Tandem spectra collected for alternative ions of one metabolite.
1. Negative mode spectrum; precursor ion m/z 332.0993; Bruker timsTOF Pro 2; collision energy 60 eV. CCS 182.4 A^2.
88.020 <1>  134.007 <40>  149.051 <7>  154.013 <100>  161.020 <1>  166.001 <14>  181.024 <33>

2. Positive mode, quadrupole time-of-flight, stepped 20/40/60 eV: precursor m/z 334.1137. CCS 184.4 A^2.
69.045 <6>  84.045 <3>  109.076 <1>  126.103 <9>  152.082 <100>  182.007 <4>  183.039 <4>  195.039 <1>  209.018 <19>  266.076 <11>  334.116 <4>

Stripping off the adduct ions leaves 333.1066 from 332.0993 as [M-H]-, 333.1064 from 334.1137 as [M+H]+.
Formula	C15H16FN5OS
Fragments	from the [M-H]- precursor, 181.024 C8H6FN2S-; 166.001 C7H3FN2S-; 154.013 C7H5FNS-; 134.007 C7H4NS-
Smiles	Cc1cc2sc(NC(=O)NCCCn3ccnc3)nc2cc1F
